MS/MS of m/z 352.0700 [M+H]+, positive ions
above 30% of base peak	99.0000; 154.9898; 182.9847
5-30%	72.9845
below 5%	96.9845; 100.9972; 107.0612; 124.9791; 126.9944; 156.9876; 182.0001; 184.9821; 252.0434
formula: C15H14ClN3O5
smiles: O=C(NC1COCC1Oc1cn[nH]c1)c1cc(Cl)c2c(c1)OCO2
instrument: Bruker timsTOF Pro 2
collision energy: 60 eV
ccs: 175.3
